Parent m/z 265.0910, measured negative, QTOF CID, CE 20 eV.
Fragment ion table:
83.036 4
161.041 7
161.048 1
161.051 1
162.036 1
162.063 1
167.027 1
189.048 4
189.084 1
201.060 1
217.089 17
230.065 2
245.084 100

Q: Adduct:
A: [M-H]-
Q: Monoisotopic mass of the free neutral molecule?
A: 266.0979
Q: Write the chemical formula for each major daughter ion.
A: 245.084 C12H10FN4O-; 217.089 C11H10FN4-; 83.036 C2H3N4-
Q: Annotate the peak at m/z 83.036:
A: C2H3N4-
Q: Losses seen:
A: FH (hydrogen fluoride) to 245.084
Q: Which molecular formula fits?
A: C12H12F2N4O
Q: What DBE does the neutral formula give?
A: 8
Q: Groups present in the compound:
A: amide, benzene ring, aryl fluoride
Q: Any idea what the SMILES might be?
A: Cn1cnnc1NC(=O)CCc1ccc(F)cc1F
Q: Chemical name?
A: 3-(2,4-difluorophenyl)-N-(4-methyl-4H-1,2,4-triazol-3-yl)propanamide
